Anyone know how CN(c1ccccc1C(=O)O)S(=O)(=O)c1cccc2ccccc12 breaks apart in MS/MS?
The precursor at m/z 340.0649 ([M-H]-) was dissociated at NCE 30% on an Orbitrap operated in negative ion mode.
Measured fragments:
pic 64.970 / 10 <HO2S->
pic 106.066 / 40 <C7H8N->
pic 115.055 / 22
pic 170.027 / 15 <C7H8NO2S->
pic 216.081 / 7
pic 230.097 / 11
pic 232.112 / 100
pic 296.074 / 11 <C17H14NO2S->
